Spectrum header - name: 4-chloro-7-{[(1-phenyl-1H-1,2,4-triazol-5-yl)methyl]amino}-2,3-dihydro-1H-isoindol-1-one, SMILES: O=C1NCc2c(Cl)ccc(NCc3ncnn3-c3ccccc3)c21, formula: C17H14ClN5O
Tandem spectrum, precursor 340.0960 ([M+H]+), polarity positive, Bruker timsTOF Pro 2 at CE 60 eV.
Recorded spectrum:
Ion m/z	INTENSITY [%]
195.032	100.0
193.017	30.2
175.006	13.1
167.037	17.6
160.063	8.8
158.072	8.0
150.011	20.3
146.071	36.1
142.053	36.6
140.026	10.4
133.053	12.9
132.068	22.2
131.061	31.7
125.016	8.5
104.050	22.0
77.039	26.5
Collision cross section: 176.9
